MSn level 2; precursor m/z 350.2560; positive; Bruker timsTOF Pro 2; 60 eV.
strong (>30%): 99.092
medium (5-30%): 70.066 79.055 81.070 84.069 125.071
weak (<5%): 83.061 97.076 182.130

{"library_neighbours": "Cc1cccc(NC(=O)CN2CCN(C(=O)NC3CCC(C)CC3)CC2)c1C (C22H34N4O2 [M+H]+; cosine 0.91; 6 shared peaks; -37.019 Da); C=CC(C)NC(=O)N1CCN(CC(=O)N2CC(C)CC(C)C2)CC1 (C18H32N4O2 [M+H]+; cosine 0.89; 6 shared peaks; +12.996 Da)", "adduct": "[M+H]+", "neutral_mass": "349.2478", "candidate_formulas": "C16H36N3O3P (-2.0 ppm), C18H31N5O2 (+2.7 ppm), C13H29F2N9 (-7.7 ppm); 11 CHNOPSFCl formulas within 10 ppm", "formula": "C18H31N5O2", "smiles": "Cc1cc(CN2CCN(C(=O)NCC3(N(C)C)CCCC3)CC2)no1"}
